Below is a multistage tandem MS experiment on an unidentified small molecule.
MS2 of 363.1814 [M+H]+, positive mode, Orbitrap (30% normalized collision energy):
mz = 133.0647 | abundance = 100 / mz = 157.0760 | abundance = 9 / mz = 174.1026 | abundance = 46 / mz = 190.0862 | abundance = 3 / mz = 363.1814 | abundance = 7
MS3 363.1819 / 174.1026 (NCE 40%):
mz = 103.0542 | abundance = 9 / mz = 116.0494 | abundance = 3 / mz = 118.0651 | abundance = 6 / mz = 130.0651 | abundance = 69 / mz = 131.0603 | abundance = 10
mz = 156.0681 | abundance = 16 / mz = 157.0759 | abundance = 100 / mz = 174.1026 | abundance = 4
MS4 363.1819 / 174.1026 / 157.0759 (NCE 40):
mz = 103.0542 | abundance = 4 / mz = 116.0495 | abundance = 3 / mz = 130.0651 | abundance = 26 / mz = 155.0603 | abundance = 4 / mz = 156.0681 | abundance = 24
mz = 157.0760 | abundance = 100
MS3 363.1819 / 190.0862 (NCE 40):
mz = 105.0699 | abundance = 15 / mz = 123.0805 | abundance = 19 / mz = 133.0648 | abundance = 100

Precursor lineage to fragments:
C21H23N4O2+, minus C11H11NO2 gives C10H12N3+, minus H3N gives C10H9N2+
C21H23N4O2+, minus C10H11N3 gives C11H12NO2+
Formula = C21H22N4O2
Smiles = Cc1cc(C)cc(C(=O)NCC(=O)NCc2ccccc2-n2ccnc2)c1
